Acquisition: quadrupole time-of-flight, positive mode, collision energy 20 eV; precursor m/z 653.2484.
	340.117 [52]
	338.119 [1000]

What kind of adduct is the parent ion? [2M+Na]+. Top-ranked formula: C18H21NO2S. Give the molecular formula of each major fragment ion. 338.119 C18H21NNaO2S+.
